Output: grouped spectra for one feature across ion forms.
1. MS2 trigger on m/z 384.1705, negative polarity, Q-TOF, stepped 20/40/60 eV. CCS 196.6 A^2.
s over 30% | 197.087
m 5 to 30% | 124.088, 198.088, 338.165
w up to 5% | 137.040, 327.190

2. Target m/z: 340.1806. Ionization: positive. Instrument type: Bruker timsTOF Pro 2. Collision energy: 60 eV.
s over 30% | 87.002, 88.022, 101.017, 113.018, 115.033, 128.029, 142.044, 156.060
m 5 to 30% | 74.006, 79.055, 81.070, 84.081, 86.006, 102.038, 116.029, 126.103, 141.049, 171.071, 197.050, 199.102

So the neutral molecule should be 339.1723 from 384.1705 as [M+HCOO]-; 339.1733 from 340.1806 as [M+H]+.
1. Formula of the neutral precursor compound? C15H25N5O2S
2. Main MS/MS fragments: from the [M+H]+ precursor, 156.060 C6H10N3S+; 142.044 C5H8N3S+; 128.029 C4H6N3S+; 113.018 C4H5N2S+; 101.017 C3H5N2S+
3. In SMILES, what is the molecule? N1(C(=O)NC2CCC(O)CC2)CCCN(c2nc(C)ns2)CC1
4. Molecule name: 4-(3-methyl-1,2,4-thiadiazol-5-yl)-N-[(1r,4r)-4-hydroxycyclohexyl]-1,4-diazepane-1-carboxamide
